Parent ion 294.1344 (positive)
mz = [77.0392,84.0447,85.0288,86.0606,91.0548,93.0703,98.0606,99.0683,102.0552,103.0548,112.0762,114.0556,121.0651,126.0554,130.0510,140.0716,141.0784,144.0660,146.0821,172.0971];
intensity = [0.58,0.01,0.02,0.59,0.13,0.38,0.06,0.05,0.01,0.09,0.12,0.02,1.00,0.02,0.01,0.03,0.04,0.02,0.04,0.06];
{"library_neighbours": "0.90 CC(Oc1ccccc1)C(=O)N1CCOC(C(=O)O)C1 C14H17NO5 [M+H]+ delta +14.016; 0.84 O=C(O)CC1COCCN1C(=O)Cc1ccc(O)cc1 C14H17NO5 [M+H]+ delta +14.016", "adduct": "[M+H]+", "formula": "C15H19NO5", "diagnostic_ions": "77.0392 = phenyl", "smiles": "CC(Oc1ccccc1)C(=O)N1CCOCC1CC(=O)O", "name": "2-[4-(2-phenoxypropanoyl)morpholin-3-yl]acetic acid", "instrument": "Bruker timsTOF Pro 2", "collision_energy": "40 eV", "ccs": "164.8"}
